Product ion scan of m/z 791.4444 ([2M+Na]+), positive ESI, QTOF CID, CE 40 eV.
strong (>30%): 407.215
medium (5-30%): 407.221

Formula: C20H28N6O2
